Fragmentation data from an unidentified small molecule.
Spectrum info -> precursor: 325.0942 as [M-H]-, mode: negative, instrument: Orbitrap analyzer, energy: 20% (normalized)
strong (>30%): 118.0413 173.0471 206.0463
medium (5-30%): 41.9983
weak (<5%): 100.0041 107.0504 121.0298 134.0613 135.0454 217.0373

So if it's [M-H]-, the molecule itself is 325.0942 + 1.0073 = 326.1015 Da.
Within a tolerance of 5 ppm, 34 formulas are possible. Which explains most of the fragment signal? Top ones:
C16H14N4O4 -0.1 ppm, 100%
C14H16F2N4OS +0.6 ppm, 98%
C8H16ClFN8O3 -1.0 ppm, 78%
C11H17F3N4O2S -2.9 ppm, 78%
C13H15FN4O5 -3.6 ppm, 100%
Rather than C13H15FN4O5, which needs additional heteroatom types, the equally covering C16H14N4O4 is selected (-0.1 ppm, RDBE 12).
My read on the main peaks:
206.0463 C10H8NO4-, loss of C6H5N3
173.0471 C8H5N4O-, loss of C8H8O3
135.0454 C8H7O2-, loss of C8H6N4O2
118.0413 C6H4N3-, loss of C10H9NO4
107.0504 C7H7O-, loss of C9H6N4O3
41.9983 CNO-, loss of C15H13N3O3; cyanate
Each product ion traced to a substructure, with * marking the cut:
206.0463 *C(NC(=O)OCc1ccccc1)C(=O)O
135.0454 *C(=O)OCc1ccccc1
118.0413 *n1nnc2ccccc21
107.0504 *OCc1ccccc1
The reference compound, O=C(NC(C(=O)O)n1nnc2ccccc21)OCc1ccccc1, has the formula C16H14N4O4.
